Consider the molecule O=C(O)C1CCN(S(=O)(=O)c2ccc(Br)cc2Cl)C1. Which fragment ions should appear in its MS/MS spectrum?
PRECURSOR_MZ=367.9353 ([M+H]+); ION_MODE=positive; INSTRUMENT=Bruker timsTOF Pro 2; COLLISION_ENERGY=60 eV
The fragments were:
108.985 <37> C6H2Cl+; 109.993 <53>; 176.909 <26>; 188.909 <69> C6H3BrCl+; 190.908 <100>; 204.905 <29>
